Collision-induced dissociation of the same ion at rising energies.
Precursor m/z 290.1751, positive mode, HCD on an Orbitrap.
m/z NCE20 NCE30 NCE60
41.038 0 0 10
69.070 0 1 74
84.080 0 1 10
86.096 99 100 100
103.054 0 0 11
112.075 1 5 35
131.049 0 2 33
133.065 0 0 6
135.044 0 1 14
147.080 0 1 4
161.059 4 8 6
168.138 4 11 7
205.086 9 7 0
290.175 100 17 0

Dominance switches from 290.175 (C17H24NO3+) to 86.096 (C5H12N+) across the collision energy range.
- Ion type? [M+H]+
- Fragment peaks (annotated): 168.138 C10H18NO+, 135.044 C8H7O2+, 131.049 C9H7O+, 112.075 C6H10NO+, 103.054 C8H7+, 86.096 C5H12N+, 69.070 C5H9+
- What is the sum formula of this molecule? C17H23NO3
- Biosynthetic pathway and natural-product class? Alkaloids > Lysine alkaloids
- Annotated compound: Tetrahydropiperine
- What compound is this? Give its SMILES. O=C(CCCCc1ccc2c(c1)OCO2)N1CCCCC1
- Family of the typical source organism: Piperaceae
